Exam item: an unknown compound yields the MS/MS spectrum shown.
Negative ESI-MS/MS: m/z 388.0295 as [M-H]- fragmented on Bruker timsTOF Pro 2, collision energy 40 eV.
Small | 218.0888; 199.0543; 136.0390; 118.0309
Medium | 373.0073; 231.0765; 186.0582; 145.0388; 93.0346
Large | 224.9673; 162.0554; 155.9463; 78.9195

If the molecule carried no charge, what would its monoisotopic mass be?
389.0375
What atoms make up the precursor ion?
C17H15BrN3O3-
Base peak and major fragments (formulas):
224.9673 C8H6BrN2O-, 155.9463 C5H3BrN-, 78.9195 Br-
Provide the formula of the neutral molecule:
C17H16BrN3O3
Note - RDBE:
11
Which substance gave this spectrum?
3-[4-(5-bromopyridine-3-carbonyl)piperazine-1-carbonyl]phenol
Structure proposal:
O=C(c1cccc(O)c1)N1CCN(C(=O)c2cncc(Br)c2)CC1
